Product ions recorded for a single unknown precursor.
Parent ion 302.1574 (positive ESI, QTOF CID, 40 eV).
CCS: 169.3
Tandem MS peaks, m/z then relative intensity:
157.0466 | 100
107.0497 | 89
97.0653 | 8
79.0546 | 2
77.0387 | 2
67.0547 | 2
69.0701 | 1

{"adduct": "[M+H]+", "neutral_mass": "301.1489", "precursor_ion": "C15H22F2NO3+", "fragments": "157.0466 C8H7F2O+; 107.0497 C7H7O+; 97.0653 C6H9O+", "diagnostic_ions": "107.0497 = hydroxybenzyl; 77.0387 = phenyl", "formula": "C15H21F2NO3", "rdbe": "5", "groups": "alcohol, tertiary amine, benzene ring", "smiles": "CN(Cc1ccc(OC(F)F)cc1)C1(CO)CCOCC1"}
